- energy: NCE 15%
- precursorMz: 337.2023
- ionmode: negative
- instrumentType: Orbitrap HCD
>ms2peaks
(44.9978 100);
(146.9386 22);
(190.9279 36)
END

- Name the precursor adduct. [M+HCOO]-
- Molecular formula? C18H28O3
- Assign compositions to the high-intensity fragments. 44.9978 CHO2-
- Translate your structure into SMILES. CC1C=CC2CCCCC2C1CCC1CC(O)CC(=O)O1
